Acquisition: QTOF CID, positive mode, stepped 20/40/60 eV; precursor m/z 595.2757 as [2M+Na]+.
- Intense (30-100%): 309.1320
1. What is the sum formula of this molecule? C15H18N4O2
2. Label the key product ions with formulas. 309.1320 C15H18N4NaO2+
